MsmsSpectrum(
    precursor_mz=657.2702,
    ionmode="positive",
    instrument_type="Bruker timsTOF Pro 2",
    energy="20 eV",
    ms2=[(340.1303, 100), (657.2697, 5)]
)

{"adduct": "[2M+Na]+", "formula": "C14H16FN7O"}
